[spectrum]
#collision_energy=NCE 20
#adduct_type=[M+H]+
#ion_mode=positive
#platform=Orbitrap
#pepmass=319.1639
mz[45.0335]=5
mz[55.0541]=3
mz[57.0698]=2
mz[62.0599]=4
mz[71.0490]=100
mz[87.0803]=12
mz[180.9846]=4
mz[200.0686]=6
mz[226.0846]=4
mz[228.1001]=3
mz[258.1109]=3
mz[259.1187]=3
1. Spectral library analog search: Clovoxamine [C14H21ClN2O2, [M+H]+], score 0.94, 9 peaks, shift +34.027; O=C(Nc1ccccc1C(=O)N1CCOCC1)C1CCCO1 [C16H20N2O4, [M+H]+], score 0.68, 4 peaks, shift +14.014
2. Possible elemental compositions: C18H23FN2S (+0.1 ppm), C8H21F3N8S (+1.3 ppm), C12H23ClN6O2 (-1.5 ppm), C15H21F3N2O2 (+3.5 ppm), C17H22N2O4 (-4.2 ppm); 18 CHNOPSFCl formulas within 5 ppm
3. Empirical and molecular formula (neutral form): C15H21F3N2O2
4. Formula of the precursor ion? C15H22F3N2O2+
5. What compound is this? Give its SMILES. COCCCCC(=NOCCN)c1ccc(C(F)(F)F)cc1
6. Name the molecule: fluvoxamine
